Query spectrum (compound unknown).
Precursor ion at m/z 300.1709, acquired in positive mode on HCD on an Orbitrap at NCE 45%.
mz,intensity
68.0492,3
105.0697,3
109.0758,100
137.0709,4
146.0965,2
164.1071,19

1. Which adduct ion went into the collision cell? [M+H]+
2. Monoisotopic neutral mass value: 299.1634
3. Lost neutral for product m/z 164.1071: C7H8N2O
4. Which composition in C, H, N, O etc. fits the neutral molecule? C17H21N3O2
5. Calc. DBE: 9
6. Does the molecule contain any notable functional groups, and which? amide, benzene ring, morpholine, pyrazole
7. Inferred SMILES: Cc1n[nH]c(C)c1CC(=O)N1CCOC(c2ccccc2)C1
8. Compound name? 2-(3,5-dimethyl-1H-pyrazol-4-yl)-1-(2-phenylmorpholin-4-yl)ethan-1-one
